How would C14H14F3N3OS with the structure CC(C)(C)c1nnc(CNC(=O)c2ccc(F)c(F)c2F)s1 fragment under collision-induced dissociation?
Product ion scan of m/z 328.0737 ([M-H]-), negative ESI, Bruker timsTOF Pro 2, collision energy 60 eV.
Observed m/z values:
Small [up to 5%]: 181.022 | Medium [5 to 30%]: 90.999 [C6F-] 112.981 131.011 [C6H2F3-] | Large [over 30%]: 111.005 [C6HF2-]
